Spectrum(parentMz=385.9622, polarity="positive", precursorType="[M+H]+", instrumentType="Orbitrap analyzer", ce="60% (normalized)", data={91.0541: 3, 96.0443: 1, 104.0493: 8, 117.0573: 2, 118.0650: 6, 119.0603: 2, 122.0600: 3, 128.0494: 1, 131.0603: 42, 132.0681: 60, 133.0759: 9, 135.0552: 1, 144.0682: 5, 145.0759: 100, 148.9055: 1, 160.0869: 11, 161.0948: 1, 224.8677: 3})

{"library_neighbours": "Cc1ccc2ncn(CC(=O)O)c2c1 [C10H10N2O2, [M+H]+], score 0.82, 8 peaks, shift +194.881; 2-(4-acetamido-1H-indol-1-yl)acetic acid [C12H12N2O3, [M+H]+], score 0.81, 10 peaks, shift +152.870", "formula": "C13H12BrN3O2S2", "fragments": "160.0869 C9H10N3+, 145.0759 C9H9N2+, 144.0682 C9H8N2+, 133.0759 C8H9N2+, 132.0681 C8H8N2+, 131.0603 C8H7N2+", "name": "5-BROMO-N-(2-{1H-PYRROLO[2,3-B]PYRIDIN-3-YL}ETHYL)THIOPHENE-2-SULFONAMIDE", "smiles": "O=S(=O)(NCCc1c[nH]c2ncccc12)c1ccc(Br)s1"}
